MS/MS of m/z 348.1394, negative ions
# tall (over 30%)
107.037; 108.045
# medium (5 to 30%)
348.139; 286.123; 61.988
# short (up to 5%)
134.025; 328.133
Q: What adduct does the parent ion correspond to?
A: [M-H]-
Q: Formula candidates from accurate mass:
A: C25H19NO (0.0 ppm), C17H21ClFN5 (-0.8 ppm), C9H25ClFN7O2S (+1.1 ppm), C22H20FNO2 (-3.2 ppm), C18H16FN7 (+4.5 ppm); 30 CHNOPSFCl formulas within 5 ppm
Q: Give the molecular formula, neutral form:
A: C22H20FNO2
Q: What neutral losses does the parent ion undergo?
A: FH (hydrogen fluoride) to 328.133
Q: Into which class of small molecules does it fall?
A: Benzene and substituted derivatives / Biphenyls and derivatives
Q: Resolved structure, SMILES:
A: Oc1ccc(NC(=O)CCCc2ccc(-c3ccccc3F)cc2)cc1
Q: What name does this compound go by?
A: CMPD1
Q: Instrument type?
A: Orbitrap ID-X
Q: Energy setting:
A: NCE 45%
